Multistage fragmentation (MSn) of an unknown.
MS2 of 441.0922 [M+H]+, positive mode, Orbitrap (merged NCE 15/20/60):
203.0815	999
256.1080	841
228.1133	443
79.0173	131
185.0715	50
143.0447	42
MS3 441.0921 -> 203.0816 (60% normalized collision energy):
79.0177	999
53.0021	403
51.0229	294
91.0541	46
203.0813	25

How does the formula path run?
C21H22BrN4O2+ -(C10H11BrN2)-> C11H11N2O2+
Q: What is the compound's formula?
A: C21H21BrN4O2
Q: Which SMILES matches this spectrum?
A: Cc1cc(Br)ccc1NC(=O)CN(C)C(=O)c1cc(Cc2ccccc2)[nH]n1
